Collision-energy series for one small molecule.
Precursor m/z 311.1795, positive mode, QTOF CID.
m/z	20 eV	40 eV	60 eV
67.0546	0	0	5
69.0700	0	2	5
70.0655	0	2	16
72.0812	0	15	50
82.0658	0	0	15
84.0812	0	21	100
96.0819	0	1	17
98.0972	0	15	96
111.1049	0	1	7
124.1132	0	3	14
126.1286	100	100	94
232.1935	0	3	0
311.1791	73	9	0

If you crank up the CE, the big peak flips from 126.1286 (C8H16N+) to 84.0812 (C5H10N+).
The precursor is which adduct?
[M+H]+
Key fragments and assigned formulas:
126.1286 C8H16N+, 124.1132 C8H14N+, 98.0972 C6H12N+, 96.0819 C6H10N+, 84.0812 C5H10N+, 82.0658 C5H8N+, 72.0812 C4H10N+, 70.0655 C4H8N+
Formula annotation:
C16H26N2O2S
Putative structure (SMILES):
CCCN1CCC(Nc2ccc(C)c(S(C)(=O)=O)c2)CC1
